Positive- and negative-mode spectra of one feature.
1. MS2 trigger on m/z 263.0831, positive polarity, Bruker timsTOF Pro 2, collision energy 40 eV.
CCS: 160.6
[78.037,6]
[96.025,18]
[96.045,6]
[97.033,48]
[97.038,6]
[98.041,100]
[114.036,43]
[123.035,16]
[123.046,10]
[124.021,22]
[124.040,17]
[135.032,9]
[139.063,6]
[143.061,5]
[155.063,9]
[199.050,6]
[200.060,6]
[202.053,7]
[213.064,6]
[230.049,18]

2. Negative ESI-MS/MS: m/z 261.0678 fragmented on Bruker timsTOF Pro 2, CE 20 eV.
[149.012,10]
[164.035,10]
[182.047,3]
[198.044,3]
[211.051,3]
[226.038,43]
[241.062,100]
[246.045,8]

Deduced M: 262.0758 from 263.0831 as [M+H]+; 262.0751 from 261.0678 as [M-H]-.
- What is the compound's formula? C13H11FN2O3
- Assigned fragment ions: from the [M+H]+ precursor, 230.049 C12H7FN2O2+, 124.021 C6H3FNO+, 98.041 C5H5FN+, 97.033 C5H4FN+, 96.025 C5H3FN+
- Canonical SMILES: COc1ccc(O)c(NC(=O)c2ccncc2F)c1
